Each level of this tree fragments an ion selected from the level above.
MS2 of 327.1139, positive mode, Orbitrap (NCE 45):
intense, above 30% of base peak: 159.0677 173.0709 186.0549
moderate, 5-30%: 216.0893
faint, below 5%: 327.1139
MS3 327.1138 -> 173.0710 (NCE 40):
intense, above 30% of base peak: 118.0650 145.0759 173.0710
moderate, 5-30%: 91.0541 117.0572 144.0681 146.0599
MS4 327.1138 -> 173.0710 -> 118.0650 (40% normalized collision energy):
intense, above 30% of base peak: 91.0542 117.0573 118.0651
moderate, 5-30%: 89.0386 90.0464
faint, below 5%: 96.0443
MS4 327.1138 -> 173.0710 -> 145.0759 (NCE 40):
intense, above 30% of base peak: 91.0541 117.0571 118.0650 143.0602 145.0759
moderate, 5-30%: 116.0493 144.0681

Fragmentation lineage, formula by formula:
C18H16FN2O3+ -(C8H7FO2)-> C10H9N2O+ -(C2HNO)-> C8H8N+
C18H16FN2O3+ -(C8H7FO2)-> C10H9N2O+ -(CO)-> C9H9N2+
Anyone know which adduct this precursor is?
[M+H]+
Chemical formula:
C18H15FN2O3
In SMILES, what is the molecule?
O=C(COc1ccc(F)cc1)NCc1ccnc(-c2ccco2)c1
